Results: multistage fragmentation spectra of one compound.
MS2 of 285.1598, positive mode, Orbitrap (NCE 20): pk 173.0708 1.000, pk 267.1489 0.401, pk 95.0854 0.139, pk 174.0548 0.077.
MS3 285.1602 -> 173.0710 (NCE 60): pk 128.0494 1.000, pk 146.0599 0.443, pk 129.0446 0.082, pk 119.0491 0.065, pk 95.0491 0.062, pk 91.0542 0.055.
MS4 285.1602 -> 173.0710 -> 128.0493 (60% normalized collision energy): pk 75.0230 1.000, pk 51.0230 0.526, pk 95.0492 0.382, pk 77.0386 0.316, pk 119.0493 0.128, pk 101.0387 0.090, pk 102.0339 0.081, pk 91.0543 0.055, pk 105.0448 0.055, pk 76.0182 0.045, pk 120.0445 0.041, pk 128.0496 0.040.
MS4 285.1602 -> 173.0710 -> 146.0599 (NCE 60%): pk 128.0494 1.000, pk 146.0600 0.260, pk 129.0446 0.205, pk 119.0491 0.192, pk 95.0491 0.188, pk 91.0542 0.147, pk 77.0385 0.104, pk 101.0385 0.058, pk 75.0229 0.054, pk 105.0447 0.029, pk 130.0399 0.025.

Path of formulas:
C17H21N2O2+ -(C7H12O)-> C10H9N2O+ -(CH3NO)-> C9H6N+
C17H21N2O2+ -(C7H12O)-> C10H9N2O+ -(CHN)-> C9H8NO+
Question: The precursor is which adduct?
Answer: [M+H]+
Question: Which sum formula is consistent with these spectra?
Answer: C17H20N2O2
Question: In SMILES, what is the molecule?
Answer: O=C(NCC1(O)CCCCC1)c1ccc2ccccc2n1
